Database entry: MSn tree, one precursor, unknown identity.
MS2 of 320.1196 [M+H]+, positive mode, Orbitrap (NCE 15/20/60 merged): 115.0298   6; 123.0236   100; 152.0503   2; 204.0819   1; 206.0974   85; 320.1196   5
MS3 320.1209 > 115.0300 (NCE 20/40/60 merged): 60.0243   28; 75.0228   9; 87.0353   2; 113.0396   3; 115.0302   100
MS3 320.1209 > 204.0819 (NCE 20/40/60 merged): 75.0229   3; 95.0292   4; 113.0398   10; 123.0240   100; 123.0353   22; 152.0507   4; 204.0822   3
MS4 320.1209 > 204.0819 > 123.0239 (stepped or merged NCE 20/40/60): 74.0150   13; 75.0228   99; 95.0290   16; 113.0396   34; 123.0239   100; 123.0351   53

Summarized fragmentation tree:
C16H16F2N3O2+ -(C12H12FNO)-> C4H4FN2O+
C16H16F2N3O2+ -(C4H5FN2O)-> C12H11FNO+ -(C5H7N)-> C7H4FO+
- Neutral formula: C16H15F2N3O2
- What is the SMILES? O=C(c1ccccc1F)N1CCC(Oc2ncc(F)cn2)CC1
